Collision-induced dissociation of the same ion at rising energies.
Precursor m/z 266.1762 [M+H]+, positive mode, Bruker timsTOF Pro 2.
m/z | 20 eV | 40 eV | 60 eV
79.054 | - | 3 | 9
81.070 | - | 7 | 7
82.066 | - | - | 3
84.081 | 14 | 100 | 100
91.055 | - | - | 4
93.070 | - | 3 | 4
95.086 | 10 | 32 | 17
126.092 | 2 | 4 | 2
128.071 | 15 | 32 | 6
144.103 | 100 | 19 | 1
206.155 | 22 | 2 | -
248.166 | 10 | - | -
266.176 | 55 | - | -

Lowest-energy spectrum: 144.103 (C7H14NO2+) on top. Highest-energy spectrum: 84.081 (C5H10N+) on top.
- Molecular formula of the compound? C15H23NO3
- SMILES: O=C(O)CC1CCCCN1C(=O)CC1=CCCCC1
